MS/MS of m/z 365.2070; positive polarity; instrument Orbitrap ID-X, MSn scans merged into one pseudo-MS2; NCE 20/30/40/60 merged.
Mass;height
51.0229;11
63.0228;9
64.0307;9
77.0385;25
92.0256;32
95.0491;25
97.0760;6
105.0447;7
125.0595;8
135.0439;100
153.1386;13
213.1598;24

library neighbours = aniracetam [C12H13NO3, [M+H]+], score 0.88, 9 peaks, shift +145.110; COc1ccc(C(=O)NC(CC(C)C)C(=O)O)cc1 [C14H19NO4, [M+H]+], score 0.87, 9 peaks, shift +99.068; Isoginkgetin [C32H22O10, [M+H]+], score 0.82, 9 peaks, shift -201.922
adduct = [M+H]+
formula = C19H28N2O5
smiles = COC(=O)C(CC(C)C)NC(=O)CCCNC(=O)c1ccc(OC)cc1
